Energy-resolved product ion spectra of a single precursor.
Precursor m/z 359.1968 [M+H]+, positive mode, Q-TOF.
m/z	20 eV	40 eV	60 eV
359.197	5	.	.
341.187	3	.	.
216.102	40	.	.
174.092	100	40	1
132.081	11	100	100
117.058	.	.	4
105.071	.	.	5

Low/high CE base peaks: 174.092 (C11H12NO+) / 132.081 (C9H10N+).
Q: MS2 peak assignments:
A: 216.102 C13H14NO2+; 174.092 C11H12NO+; 132.081 C9H10N+
Q: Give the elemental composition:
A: C20H26N2O4
Q: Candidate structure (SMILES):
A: CC(=O)N1CCc2ccccc2C1CC(=O)NC1(C(=O)O)CCCCC1
